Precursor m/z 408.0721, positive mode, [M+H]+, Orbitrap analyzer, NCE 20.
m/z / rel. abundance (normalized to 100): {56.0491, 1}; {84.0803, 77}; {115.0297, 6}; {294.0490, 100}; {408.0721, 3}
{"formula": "C18H19BrFN3O2", "smiles": "O=C(CCc1ccccc1Br)N1CCC(Oc2ncc(F)cn2)CC1"}
